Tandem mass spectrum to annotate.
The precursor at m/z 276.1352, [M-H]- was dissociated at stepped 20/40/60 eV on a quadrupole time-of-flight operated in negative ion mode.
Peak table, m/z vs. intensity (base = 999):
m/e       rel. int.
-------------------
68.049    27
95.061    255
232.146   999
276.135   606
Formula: C14H19N3O3
Groups: carboxylic acid; amide; pyrrolidine; pyrazole
Smiles: Cc1cnn(C)c1C(=O)N1CCC2(C(=O)O)CCCC12
